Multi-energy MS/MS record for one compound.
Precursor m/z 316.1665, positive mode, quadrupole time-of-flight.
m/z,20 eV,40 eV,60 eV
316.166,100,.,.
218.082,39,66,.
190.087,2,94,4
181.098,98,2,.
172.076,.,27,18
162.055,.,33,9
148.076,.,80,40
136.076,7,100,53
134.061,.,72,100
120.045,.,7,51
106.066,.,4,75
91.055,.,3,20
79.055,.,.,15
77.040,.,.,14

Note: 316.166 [C17H22N3O3+] is the top peak at low CE, replaced by 134.061 [C8H8NO+] once the energy is high.
How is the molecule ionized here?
[M+H]+
Major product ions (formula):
190.087 C11H12NO2+; 181.098 C9H13N2O2+; 172.076 C11H10NO+; 162.055 C9H8NO2+; 148.076 C9H10NO+; 136.076 C8H10NO+; 134.061 C8H8NO+; 120.045 C7H6NO+
Formula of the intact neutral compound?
C17H21N3O3
Molecular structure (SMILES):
C(Cc1nc(C(C)(C)C)no1)C(=O)N1CCOc2ccccc21
